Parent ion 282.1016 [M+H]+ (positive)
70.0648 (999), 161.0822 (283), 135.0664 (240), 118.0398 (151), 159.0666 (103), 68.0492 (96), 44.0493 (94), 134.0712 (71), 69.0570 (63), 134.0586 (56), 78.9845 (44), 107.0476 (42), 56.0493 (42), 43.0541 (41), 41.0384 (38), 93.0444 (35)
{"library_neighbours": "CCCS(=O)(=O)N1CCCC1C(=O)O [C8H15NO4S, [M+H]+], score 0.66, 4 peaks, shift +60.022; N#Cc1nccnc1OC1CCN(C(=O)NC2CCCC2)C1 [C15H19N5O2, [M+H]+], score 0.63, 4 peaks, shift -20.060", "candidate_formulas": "C9H17FN3O4P (+0.9 ppm), C11H15N5O2S (-1.1 ppm), C9H9F2N9 (-2.0 ppm); 13 CHNOPSFCl formulas within 5 ppm", "formula": "C11H15N5O2S", "groups": "sulfonamide, pyrimidine", "smiles": "c1(NC2CC(NS(C)(=O)=O)C2)ncnc2[nH]ccc12", "instrument": "Orbitrap ID-X", "collision_energy": "NCE 60"}
